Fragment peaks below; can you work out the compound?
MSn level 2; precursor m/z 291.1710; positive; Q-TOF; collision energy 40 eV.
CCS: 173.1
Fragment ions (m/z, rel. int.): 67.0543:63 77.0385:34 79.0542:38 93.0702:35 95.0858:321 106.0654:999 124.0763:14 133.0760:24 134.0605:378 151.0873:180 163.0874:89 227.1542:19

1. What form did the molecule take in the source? [M+H]+
2. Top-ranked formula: C16H22N2O3
3. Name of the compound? 1-{[(4-ethylpyridin-2-yl)formamido]methyl}cyclohexane-1-carboxylic acid
4. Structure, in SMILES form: CCc1ccnc(C(=O)NCC2(C(=O)O)CCCCC2)c1
